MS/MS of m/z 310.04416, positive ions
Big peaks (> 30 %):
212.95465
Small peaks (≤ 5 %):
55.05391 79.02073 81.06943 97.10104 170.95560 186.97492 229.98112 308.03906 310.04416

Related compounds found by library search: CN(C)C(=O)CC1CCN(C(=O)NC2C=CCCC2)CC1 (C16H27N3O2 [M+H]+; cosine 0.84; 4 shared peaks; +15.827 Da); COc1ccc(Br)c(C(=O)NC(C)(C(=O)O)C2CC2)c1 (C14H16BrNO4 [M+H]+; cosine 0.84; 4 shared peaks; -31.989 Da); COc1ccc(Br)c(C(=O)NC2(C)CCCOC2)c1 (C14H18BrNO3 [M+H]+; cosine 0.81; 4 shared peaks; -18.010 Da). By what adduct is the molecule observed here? [M+H-H2O]+. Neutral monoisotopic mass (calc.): 327.0470. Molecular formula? C14H18BrNO3. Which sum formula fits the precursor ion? C14H17BrNO2+. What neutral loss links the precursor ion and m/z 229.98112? C6H8. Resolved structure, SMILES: COc1ccc(Br)c(C(=O)NCC2(O)CCCC2)c1. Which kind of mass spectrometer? Orbitrap ID-X. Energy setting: NCE 30.
